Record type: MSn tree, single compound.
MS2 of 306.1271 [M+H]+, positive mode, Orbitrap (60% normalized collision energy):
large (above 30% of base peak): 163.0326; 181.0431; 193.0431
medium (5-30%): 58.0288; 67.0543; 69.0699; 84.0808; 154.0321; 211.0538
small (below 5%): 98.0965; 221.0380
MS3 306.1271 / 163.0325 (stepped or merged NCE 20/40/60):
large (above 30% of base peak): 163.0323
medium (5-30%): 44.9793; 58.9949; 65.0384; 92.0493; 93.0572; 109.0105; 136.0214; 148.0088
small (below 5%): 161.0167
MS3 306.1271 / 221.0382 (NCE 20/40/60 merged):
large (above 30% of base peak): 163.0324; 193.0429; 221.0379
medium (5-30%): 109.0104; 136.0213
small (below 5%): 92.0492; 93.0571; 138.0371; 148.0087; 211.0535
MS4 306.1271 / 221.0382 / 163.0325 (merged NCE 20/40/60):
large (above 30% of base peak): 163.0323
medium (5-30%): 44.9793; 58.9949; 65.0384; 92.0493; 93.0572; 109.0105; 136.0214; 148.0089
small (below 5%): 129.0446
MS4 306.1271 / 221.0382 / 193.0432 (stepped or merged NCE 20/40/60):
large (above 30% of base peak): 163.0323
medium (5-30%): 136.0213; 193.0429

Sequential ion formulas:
C15H20N3O2S+, minus C7H13NO2 gives C8H7N2S+
C15H20N3O2S+, minus C5H11N gives C10H9N2O2S+, minus C2H2O2 gives C8H7N2S+
C15H20N3O2S+, minus C5H11N gives C10H9N2O2S+, minus CO gives C9H9N2OS+
1. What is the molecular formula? C15H19N3O2S
2. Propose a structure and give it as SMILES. Cc1sc2ncn(CC(=O)NC3CCCC3)c(=O)c2c1C
